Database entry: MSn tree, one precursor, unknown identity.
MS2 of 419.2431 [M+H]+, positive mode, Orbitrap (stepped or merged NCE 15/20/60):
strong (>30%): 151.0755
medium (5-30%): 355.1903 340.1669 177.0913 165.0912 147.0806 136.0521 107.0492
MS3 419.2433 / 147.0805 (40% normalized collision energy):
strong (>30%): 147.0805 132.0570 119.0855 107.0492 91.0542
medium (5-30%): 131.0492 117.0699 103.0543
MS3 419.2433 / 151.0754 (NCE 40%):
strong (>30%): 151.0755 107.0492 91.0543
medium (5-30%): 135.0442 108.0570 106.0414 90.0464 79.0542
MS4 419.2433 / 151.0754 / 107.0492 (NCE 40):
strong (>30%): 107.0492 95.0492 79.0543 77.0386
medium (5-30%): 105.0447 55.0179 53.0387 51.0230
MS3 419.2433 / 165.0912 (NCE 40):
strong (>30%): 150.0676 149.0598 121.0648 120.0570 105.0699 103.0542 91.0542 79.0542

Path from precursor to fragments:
C24H35O6+, minus C14H24O5 gives C10H11O+
C24H35O6+, minus C15H24O4 gives C9H11O2+, minus C2H4O gives C7H7O+
C24H35O6+, minus C14H22O4 gives C10H13O2+
- Top-ranked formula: C24H34O6
- SMILES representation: COCC(Cc1ccc(OC)c(OC)c1)C(COC)Cc1ccc(OC)c(OC)c1
- Compound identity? Phyllanthin
- From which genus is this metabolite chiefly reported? Phyllanthus
